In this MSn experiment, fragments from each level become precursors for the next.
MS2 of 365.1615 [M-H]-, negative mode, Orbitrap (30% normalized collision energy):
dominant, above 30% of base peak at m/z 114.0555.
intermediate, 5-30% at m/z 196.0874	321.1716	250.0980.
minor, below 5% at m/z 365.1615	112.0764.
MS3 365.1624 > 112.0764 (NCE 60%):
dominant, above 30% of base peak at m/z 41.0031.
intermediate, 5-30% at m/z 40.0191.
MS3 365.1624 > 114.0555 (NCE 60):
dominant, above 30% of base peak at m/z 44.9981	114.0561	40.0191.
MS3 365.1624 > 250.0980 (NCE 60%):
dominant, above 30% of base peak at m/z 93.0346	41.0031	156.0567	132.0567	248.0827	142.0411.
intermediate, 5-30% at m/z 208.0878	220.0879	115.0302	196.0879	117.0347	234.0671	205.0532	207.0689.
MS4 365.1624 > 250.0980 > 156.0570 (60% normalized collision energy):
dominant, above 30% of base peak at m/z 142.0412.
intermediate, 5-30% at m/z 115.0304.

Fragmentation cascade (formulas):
C20H21N4O3- -(C14H11N3O2)-> C6H10NO-
C20H21N4O3- -(C15H13N3O)-> C5H8NO2-
C20H21N4O3- -(C5H9NO2)-> C15H12N3O-
FORMULA: C20H22N4O3
SMILES: Cc1nc2c3ccccc3nn2c(C)c1CCC(=O)N1CCCC1C(=O)O
